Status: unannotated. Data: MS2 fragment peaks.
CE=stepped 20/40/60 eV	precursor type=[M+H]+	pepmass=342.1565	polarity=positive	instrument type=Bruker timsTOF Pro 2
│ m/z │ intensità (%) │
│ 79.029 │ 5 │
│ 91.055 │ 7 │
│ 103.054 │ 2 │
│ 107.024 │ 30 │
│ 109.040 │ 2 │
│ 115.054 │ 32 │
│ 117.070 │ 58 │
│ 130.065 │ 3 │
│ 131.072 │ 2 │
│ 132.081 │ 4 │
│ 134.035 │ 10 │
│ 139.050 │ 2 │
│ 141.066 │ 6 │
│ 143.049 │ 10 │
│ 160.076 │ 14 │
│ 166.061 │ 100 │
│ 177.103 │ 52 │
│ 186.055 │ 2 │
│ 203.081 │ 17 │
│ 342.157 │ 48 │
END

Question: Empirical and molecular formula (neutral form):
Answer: C17H19N5O3
Question: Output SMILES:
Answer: COCc1cc(NC(=O)N2CCc3c(cccc3C(N)=O)C2)ncn1
